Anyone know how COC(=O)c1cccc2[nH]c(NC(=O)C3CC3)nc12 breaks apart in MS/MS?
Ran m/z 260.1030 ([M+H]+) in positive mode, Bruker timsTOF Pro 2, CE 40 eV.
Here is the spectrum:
ProductMz: 69.034 105.045 132.056 160.051 228.076
RA: 3.0 9.8 16.0 100.0 3.8
ann: [C4H5O+] - [C7H6N3+] [C8H6N3O+] [C12H10N3O2+]
Ion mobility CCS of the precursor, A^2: 158.9
